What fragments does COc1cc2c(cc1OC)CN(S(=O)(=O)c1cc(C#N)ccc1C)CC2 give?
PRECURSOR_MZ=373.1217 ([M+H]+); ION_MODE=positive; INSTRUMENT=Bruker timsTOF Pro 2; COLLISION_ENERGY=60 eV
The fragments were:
- +++ [30-100%]: 121.0648 149.0596 164.0833 176.0713 177.0781 192.1022
- ++ [5-30%]: 91.0541 105.0701 146.0601 148.0758 162.0910 178.0855
CCS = 189.6
